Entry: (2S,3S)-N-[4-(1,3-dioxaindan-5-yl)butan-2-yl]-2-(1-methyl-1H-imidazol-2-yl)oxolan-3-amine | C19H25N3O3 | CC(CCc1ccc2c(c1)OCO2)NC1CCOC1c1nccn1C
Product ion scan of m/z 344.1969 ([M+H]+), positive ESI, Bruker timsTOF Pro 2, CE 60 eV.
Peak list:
>30%: 135.0452 [C8H7O2+]. 5-30%: 77.0391 [C6H5+] / 95.0612 [C5H7N2+] / 105.0344 [C7H5O+] / 123.0926 [C7H11N2+]. <5%: 79.0549 [C6H7+] / 83.0609 [C4H7N2+] / 91.0548 [C7H7+] / 97.0769 [C5H9N2+] / 107.0615 [C6H7N2+] / 109.0774 [C6H9N2+] / 119.0862 [C9H11+] / 121.0768 [C7H9N2+] / 123.0558 [C6H7N2O+] / 151.0876 [C8H11N2O+].
CCS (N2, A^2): 174.9
